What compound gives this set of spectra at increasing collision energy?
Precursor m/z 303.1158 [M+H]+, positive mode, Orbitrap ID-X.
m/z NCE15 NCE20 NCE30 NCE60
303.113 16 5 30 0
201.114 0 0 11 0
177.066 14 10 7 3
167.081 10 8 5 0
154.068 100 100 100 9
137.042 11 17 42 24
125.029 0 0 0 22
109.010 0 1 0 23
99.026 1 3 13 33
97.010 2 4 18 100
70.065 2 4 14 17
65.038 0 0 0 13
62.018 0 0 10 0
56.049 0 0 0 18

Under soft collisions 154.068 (C8H12NS+) leads; under hard collisions 97.010 (C5H5S+) leads.
{"fragments": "177.066 C9H9N2O2+, 154.068 C8H12NS+, 137.042 C8H9S+, 125.029 C6H7NS+, 109.010 C6H5S+, 97.010 C5H5S+, 70.065 C4H8N+, 65.038 C5H5+", "formula": "C16H18N2O2S", "smiles": "c1(OC)cccc(NC(=O)NCC2(c3cccs3)CC2)c1"}
